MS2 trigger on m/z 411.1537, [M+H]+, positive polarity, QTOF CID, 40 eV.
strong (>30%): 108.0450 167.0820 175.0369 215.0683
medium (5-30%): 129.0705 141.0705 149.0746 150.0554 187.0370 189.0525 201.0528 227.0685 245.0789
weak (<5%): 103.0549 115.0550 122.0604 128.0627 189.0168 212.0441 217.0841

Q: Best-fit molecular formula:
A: C20H21F3N2O4
Q: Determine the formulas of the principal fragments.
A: 215.0683 C11H10F3O+; 201.0528 C10H8F3O+; 189.0525 C9H8F3O+; 175.0369 C8H6F3O+; 167.0820 C8H11N2O2+
Q: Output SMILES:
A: O=C(CCc1ccc(=O)[nH]c1)NC1(c2cccc(OC(F)(F)F)c2)CCOCC1
